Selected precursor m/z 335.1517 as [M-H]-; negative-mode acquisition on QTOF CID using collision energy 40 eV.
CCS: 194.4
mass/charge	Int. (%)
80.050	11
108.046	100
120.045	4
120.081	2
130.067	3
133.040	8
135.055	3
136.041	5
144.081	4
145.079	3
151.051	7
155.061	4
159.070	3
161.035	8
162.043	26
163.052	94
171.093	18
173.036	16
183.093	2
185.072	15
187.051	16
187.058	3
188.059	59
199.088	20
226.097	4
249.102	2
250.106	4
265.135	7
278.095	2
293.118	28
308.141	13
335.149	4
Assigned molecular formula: C19H20N4O2
Structure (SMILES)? Cc1ccc(C)c(-n2ncc(NC(=O)c3cc(C)nc(O)c3)c2C)c1
